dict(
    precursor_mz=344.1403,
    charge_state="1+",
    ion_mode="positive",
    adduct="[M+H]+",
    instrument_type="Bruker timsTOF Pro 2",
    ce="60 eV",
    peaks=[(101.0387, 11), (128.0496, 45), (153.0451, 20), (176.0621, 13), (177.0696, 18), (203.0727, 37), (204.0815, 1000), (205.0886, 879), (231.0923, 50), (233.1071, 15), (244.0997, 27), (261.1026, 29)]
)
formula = C21H17N3O2
name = N-[(5-methyl-1,2-oxazol-3-yl)methyl]-2-phenylquinoline-4-carboxamide
smiles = c1cccc(-c2cc(C(=O)NCc3cc(C)on3)c3ccccc3n2)c1
